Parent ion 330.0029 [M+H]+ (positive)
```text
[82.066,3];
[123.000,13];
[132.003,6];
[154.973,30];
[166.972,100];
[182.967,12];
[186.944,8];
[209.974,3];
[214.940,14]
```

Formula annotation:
C13H12ClNO3S2
Annotate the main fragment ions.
214.940 C8H4ClOS2+; 186.944 C7H4ClS2+; 166.972 C8H4ClS+
Propose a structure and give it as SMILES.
O=S(=O)(NC1C2COCC21)c1sc2ccccc2c1Cl
Instrument:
Bruker timsTOF Pro 2
Which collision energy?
40 eV
Collision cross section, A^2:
185.3
